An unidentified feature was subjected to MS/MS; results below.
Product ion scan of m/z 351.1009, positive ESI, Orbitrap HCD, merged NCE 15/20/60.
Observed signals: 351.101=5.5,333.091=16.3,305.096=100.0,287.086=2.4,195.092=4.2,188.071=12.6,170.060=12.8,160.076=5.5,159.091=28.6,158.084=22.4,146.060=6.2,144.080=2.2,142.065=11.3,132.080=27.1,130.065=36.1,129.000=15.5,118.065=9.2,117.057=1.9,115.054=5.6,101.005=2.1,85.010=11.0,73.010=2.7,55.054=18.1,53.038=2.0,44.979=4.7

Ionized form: [M+H]+. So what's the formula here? C16H18N2O5S. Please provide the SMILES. O=C(NC(Cc1c[nH]c2ccccc12)C(=O)O)C1CCS(=O)(=O)C1.
